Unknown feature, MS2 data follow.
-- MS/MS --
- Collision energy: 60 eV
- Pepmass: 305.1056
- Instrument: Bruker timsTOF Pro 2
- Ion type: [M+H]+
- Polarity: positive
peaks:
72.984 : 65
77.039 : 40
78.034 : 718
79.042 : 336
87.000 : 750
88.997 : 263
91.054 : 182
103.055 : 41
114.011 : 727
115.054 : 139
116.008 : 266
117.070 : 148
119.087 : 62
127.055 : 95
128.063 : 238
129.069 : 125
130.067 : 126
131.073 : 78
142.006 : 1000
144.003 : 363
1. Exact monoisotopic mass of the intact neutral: 304.0979
2. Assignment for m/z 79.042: C5H5N+
3. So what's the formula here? C16H17ClN2O2
4. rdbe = 9
5. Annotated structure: Cn1cc(Cl)cc1C(=O)N1CCc2ccccc2C1CO
